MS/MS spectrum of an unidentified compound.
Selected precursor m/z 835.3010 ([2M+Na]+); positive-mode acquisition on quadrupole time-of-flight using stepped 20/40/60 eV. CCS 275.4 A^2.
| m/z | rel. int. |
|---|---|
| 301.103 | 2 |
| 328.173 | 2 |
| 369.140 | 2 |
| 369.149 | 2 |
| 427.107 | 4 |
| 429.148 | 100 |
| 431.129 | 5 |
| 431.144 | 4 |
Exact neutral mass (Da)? 406.1562. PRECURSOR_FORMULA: C40H52N4NaO10S2+. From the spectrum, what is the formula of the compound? C20H26N2O5S. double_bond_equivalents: 9. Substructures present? amide, lactam, sulfone, benzene ring, piperidine. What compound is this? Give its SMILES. CS(=O)(=O)CC1(CC(=O)N2CCC3(CC2)CNC(=O)c2ccccc2O3)CC1.
